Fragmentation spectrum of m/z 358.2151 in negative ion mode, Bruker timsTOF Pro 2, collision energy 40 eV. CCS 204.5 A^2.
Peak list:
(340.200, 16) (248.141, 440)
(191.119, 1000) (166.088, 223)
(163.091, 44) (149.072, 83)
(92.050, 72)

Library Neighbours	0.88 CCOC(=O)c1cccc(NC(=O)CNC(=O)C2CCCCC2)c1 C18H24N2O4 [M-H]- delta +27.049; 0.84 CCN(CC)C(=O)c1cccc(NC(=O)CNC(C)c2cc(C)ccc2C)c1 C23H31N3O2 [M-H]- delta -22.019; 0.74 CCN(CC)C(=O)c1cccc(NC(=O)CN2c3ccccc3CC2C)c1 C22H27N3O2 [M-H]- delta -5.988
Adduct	[M-H]-
Neutral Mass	359.2209
Formula	C20H29N3O3
Fragments	248.141 C13H18N3O2-; 191.119 C11H15N2O-; 166.088 C9H12NO2-; 149.072 C8H9N2O-; 92.050 C6H6N-
Rdbe	8
Smiles	C(=O)(c1cccc(NC(=O)CNC(=O)C2CCCCC2)c1)N(CC)CC
